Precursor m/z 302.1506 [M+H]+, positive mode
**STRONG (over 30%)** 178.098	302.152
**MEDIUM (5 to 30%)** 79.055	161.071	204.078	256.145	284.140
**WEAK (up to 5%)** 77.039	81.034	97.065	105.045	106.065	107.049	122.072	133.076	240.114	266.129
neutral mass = 301.1426
candidate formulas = C16H19N3O3 (+2.3 ppm), C8H24ClN7OS (-6.1 ppm), C16H19F4N (-6.8 ppm), C9H24FN5OS2 (+8.9 ppm); 30 CHNOPSFCl formulas within 10 ppm
formula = C16H19N3O3
precursor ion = C16H20N3O3+
fragments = 284.140 C16H18N3O2+, 256.145 C15H18N3O+, 204.078 C10H10N3O2+, 178.098 C9H12N3O+, 161.071 C9H9N2O+
neutral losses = H2O (water) to 284.140
smiles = C1CCC(=O)N1c1ccc(NC(=O)C2CC3CCC2O3)nc1
name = rac-(1R,2S,4S)-N-[5-(2-oxopyrrolidin-1-yl)pyridin-2-yl]-7-oxabicyclo[2.2.1]heptane-2-carboxamide
instrument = Bruker timsTOF Pro 2
collision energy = 20/40/60 eV combined
ccs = 172.9
